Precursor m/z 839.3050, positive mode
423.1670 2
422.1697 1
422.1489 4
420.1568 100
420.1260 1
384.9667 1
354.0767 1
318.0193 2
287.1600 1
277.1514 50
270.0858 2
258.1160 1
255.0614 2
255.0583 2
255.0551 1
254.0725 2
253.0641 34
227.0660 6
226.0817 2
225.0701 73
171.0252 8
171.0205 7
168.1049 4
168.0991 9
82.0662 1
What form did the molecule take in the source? [2M+H]+. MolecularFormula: C18H24F3N3O3S. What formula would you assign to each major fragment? 253.0641 C11H13N2O3S+, 168.0991 C7H13F3N+. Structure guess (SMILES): O=C(NC1CCC(C(F)(F)F)CC1)C1CCN(S(=O)(=O)c2cccnc2)CC1. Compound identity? 1-(pyridine-3-sulfonyl)-N-[4-(trifluoromethyl)cyclohexyl]piperidine-4-carboxamide. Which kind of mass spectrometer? Bruker timsTOF Pro 2. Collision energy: 60 eV. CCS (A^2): 284.9.
